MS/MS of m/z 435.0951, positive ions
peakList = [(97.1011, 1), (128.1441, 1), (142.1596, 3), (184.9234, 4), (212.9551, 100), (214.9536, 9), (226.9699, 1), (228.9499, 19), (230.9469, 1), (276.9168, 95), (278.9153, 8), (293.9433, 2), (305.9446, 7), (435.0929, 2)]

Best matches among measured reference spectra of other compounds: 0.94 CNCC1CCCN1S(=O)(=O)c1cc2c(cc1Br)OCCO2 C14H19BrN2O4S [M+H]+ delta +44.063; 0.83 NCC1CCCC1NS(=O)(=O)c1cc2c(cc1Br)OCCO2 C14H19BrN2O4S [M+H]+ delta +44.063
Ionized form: [M+H]+
Neutral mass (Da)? 434.0875
Neutral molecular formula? C17H27BrN2O4S
Anyone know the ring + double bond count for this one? 5
Proposed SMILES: CCC(CC)C(CNS(=O)(=O)c1cc2c(cc1Br)OCCO2)N(C)C
Instrument: Bruker timsTOF Pro 2
Which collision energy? 40 eV
Collision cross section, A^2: 191.3
